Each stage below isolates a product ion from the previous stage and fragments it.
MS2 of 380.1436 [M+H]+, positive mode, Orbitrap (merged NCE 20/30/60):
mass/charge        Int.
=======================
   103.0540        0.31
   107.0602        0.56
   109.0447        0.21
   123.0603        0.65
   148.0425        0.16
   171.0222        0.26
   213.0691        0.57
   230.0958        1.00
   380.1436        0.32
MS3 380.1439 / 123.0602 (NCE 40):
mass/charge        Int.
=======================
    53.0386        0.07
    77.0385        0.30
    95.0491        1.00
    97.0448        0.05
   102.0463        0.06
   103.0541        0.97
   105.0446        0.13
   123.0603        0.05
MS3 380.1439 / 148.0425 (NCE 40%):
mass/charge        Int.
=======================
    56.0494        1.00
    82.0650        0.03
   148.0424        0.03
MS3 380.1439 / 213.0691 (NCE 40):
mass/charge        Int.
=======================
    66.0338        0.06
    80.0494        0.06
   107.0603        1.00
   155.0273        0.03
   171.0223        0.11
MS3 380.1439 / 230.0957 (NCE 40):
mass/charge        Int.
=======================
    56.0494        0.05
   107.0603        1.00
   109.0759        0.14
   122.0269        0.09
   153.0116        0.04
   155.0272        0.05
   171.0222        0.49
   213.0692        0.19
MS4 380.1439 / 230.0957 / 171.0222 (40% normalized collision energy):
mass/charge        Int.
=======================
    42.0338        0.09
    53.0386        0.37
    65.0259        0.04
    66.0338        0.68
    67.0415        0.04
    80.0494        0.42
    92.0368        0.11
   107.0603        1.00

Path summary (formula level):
C18H23FN3O3S+, minus C10H15N3O3S gives C8H8F+
C18H23FN3O3S+, minus C13H13FN2O gives C5H10NO2S+
C18H23FN3O3S+, minus C9H10FNO gives C9H13N2O2S+
C18H23FN3O3S+, minus C9H7FO gives C9H16N3O2S+, minus C3H9N gives C6H7N2O2S+
- Formula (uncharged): C18H22FN3O3S
- Report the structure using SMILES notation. c1(CCC(=O)N2CCCS(=O)(=O)CC2c2cnn(C)c2)ccccc1F
